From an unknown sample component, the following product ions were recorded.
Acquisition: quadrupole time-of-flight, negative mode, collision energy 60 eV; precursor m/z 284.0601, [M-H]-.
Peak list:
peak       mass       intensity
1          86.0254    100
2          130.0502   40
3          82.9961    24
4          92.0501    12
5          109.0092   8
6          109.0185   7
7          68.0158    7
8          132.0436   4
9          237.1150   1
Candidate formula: C12H15NO5S. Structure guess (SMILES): O1CCOCC1C(=O)NC(CC(=O)O)c1cccs1. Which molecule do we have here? 3-[(1,4-dioxan-2-yl)formamido]-3-(thiophen-2-yl)propanoic acid.
